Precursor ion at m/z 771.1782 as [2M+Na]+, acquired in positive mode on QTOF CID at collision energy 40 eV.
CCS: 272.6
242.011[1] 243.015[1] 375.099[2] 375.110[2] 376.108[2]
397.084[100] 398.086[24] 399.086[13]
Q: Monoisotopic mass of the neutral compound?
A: 374.0936
Q: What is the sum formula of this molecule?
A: C18H18N2O5S
Q: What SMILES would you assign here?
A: NS(=O)(=O)c1ccc(C(=O)OCC(=O)N2CCCc3ccccc32)cc1
Q: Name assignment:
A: 2-oxo-2-(1,2,3,4-tetrahydroquinolin-1-yl)ethyl 4-sulfamoylbenzoate
